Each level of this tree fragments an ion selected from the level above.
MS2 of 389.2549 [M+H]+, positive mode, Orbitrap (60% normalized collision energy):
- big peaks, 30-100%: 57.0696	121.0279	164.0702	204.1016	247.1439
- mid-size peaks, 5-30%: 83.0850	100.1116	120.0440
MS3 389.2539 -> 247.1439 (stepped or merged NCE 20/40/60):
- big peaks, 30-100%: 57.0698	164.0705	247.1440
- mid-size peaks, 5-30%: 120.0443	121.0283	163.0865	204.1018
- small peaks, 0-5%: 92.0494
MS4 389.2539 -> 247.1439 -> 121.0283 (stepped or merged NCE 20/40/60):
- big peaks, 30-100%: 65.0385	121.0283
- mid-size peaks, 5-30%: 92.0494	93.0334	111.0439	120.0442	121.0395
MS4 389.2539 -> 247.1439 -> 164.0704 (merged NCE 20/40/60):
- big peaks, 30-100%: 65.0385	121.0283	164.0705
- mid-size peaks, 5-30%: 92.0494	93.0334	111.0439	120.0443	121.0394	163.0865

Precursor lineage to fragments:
C21H33N4O3+ -(C7H14N2O)-> C14H19N2O2+
Neutral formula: C21H32N4O3. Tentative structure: CC(C)(C)C(=O)Nc1ccc(C(=O)NCCNC(=O)NC2CCCCC2)cc1. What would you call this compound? N-(2-(3-cyclohexylureido)ethyl)-4-pivalamidobenzamide.
